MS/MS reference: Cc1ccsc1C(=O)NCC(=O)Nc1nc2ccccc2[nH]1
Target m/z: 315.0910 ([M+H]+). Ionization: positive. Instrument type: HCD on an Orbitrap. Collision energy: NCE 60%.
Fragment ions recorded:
**W (<5%)** 97.010 [C5H5S+]
**M (5-30%)** 146.071 [C8H8N3+]
**S (>30%)** 125.005 [C6H5OS+], 134.071 [C7H8N3+]
